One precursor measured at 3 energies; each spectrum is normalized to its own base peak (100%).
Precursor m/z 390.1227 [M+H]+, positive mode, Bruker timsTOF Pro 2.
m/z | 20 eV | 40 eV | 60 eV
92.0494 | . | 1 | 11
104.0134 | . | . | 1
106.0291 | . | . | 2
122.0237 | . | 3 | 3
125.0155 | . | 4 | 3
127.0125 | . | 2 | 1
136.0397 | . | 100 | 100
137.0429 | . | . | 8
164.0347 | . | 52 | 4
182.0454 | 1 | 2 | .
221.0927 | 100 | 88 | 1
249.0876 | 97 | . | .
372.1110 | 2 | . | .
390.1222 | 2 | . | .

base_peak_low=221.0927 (C11H13N2O3+); base_peak_high=136.0397 (C7H6NO2+)
Q: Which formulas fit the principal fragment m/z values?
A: 249.0876 C12H13N2O4+, 221.0927 C11H13N2O3+, 164.0347 C8H6NO3+, 136.0397 C7H6NO2+, 92.0494 C6H6N+
Q: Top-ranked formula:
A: C19H20ClN3O4
Q: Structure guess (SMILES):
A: CCN(CC(=O)NCc1ccc(Cl)cc1)C(=O)c1cccc(C(=O)OC)n1
